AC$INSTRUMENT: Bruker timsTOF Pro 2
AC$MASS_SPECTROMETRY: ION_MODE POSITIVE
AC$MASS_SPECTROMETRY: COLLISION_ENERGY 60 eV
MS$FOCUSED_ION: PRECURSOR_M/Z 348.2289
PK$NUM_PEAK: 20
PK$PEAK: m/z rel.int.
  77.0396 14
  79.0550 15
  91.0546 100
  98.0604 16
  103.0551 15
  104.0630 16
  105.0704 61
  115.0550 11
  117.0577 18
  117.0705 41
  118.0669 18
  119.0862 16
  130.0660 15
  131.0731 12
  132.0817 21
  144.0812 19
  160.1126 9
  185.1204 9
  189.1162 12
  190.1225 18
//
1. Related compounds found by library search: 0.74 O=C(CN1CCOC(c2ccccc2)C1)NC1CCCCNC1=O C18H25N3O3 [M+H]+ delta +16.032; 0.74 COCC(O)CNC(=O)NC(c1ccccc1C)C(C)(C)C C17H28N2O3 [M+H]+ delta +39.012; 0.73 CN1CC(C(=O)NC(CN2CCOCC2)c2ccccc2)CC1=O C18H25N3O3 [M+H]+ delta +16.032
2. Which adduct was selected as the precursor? [M+H]+
3. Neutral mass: 347.2209
4. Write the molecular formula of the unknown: C19H29N3O3
5. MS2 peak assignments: 144.0812 C10H10N+, 132.0817 C9H10N+, 117.0705 C9H9+, 105.0704 C8H9+, 91.0546 C7H7+
6. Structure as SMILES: NC(=O)CC1(O)CCCN(Cc2ccc(CN3CCOCC3)cc2)C1
